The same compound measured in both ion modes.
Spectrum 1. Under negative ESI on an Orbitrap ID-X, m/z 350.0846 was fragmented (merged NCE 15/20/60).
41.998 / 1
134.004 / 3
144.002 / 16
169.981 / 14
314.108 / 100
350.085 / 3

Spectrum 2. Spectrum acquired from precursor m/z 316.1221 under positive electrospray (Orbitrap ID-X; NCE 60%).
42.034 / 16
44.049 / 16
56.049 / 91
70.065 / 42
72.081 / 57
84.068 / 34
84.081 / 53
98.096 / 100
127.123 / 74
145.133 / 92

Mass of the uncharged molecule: 315.1152 from 350.0846 as [M+Cl]-; 315.1148 from 316.1221 as [M+H]+.
FORMULA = C14H19ClFN3O2
FRAGMENTS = from the [M+H]+ precursor, 145.133 C7H17N2O+, 127.123 C7H15N2+, 98.096 C6H12N+, 72.081 C4H10N+, 56.049 C3H6N+
SMILES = CC(O)CN1CCN(C(=O)Nc2cc(F)cc(Cl)c2)CC1
